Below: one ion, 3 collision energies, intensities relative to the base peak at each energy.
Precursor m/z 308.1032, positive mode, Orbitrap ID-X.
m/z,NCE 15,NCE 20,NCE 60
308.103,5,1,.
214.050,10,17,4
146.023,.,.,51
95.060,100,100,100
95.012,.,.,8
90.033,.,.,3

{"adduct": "[M+H]+", "fragments": "214.050 C12H8NO3+; 146.023 C8H4NO2+; 95.060 C5H7N2+", "formula": "C17H13N3O3", "smiles": "O=C(Nc1ccccc1C(=O)Nc1ccncc1)c1ccco1"}
